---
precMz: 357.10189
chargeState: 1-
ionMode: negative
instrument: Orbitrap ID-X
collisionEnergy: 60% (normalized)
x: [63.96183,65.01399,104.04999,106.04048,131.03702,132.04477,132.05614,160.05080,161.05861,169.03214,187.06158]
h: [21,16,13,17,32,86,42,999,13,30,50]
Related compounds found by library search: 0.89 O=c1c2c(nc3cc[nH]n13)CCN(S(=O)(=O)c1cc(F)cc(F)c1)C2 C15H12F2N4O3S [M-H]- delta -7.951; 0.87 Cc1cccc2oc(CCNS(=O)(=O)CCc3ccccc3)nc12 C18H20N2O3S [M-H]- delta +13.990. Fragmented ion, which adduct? [M-H]-. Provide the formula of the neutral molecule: C17H18N4O3S. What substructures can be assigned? sulfonamide; benzene ring; pyrazole; pyrimidine. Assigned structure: CCc1ccccc1S(=O)(=O)N1CCc2nc3cc[nH]n3c(=O)c2C1.
